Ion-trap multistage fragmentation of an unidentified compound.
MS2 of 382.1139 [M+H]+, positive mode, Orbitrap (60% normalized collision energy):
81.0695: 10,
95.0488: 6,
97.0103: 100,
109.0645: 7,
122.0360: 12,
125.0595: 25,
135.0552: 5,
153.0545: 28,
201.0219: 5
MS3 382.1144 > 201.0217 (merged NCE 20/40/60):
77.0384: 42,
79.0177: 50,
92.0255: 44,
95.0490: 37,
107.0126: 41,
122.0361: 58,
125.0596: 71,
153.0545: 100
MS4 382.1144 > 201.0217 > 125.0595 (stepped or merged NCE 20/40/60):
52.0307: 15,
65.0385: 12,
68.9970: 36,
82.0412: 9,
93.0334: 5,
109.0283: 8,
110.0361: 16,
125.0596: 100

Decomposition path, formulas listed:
C18H24NO4S2+ -(C10H15NS)-> C8H9O4S+ -(CO2S)-> C7H9O2+
Question: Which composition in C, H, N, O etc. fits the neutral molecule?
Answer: C18H23NO4S2
Question: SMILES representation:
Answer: COc1ccc(S(=O)(=O)NCC2(c3cccs3)CCCC2)c(OC)c1
